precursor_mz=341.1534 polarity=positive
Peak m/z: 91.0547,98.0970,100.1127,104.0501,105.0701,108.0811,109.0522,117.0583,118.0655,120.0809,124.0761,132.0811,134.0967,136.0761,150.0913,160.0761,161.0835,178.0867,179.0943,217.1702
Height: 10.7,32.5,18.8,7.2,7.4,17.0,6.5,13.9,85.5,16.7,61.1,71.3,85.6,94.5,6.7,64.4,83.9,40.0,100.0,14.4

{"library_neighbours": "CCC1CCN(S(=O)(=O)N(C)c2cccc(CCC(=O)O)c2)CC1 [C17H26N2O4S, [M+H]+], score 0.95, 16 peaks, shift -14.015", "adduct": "[M+H]+", "candidate_formulas": "C16H24N2O4S (+1.3 ppm), C19H20F4O (+3.2 ppm), C13H22F2N2O6 (+4.5 ppm), C19H26ClFS (+9.8 ppm); 58 CHNOPSFCl formulas within 10 ppm", "formula": "C16H24N2O4S", "rdbe": "6", "smiles": "CN(c1cccc(CCC(=O)O)c1)S(=O)(=O)N1CCCCCC1", "instrument": "Bruker timsTOF Pro 2", "collision_energy": "40 eV", "ccs": "171.6"}
